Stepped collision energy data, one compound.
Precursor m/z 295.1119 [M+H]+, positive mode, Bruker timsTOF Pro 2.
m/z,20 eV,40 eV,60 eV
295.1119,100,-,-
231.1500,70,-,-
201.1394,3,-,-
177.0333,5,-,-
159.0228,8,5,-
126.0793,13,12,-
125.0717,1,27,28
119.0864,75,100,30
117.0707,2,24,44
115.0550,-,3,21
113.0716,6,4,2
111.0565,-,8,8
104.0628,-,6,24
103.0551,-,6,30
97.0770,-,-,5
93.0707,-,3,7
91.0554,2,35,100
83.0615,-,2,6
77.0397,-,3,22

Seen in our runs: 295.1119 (C14H19N2O3S+) tops the low-energy scan, 91.0554 (C7H7+) tops the high-energy scan.
- Which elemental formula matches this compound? C14H18N2O3S
- Identify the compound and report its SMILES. C(CS(=O)(=O)c1ncc(CO)n1C)c1ccc(C)cc1
- Record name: {1-methyl-2-[2-(4-methylphenyl)ethanesulfonyl]-1H-imidazol-5-yl}methanol
